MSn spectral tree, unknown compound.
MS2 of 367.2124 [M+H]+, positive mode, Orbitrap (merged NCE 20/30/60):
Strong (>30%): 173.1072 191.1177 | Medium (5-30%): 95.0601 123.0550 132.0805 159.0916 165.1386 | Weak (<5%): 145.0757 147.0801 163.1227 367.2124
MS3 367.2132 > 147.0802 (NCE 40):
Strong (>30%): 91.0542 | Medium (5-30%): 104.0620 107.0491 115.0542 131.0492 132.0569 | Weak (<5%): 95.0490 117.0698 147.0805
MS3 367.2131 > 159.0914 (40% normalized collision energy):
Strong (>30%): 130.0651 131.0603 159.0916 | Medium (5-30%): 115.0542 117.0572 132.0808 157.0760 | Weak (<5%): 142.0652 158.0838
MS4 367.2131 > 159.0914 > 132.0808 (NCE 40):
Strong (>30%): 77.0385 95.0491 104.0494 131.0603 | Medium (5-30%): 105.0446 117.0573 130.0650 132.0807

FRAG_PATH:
C21H27N4O2+ -(C11H16N4O)-> C10H11O+
C21H27N4O2+ -(C11H16N2O2)-> C10H11N2+ -(CHN)-> C9H10N+
Molecular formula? C21H26N4O2
Molecular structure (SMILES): C1(c2nn(C)cc2C(=O)NCCC2C(=O)Nc3ccccc32)CCCCC1
